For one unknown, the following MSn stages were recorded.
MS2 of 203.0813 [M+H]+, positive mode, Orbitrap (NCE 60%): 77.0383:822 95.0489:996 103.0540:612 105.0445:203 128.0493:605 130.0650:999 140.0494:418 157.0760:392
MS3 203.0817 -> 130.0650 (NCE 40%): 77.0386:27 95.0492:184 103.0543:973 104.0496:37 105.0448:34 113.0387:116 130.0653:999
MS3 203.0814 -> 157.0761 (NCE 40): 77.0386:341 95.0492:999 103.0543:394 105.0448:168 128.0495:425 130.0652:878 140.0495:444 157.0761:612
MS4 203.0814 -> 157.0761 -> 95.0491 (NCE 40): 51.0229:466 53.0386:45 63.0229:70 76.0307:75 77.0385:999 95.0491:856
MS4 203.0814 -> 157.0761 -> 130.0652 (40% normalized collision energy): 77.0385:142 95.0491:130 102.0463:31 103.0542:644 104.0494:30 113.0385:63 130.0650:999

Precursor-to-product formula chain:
C11H11N2O2+ -(CH2O2)-> C10H9N2+ -(CHN)-> C9H8N+
Formula	C11H10N2O2
Smiles	O=C(O)Cn1ccc(-c2ccccc2)n1
